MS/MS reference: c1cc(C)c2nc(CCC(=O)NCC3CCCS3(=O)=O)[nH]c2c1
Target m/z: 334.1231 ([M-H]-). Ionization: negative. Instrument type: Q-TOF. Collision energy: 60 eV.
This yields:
63.9627 42
90.9856 93
131.0605 301
144.0687 356
156.0688 55
157.0769 999
159.0924 58
184.0882 150
185.0718 90
CCS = 172.8
